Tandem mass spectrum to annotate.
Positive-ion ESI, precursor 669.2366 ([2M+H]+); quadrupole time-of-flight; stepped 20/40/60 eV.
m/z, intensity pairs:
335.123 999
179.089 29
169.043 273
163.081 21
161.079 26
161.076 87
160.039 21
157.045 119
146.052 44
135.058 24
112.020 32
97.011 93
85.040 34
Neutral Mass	334.1151
Precursor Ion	C34H39F2N4O4S2+
Formula	C17H19FN2O2S
Rdbe	9
Groups	urea; benzene ring; thiophene; aryl fluoride
Smiles	O=C(NCc1ccsc1)NCC1CCOC1c1ccc(F)cc1
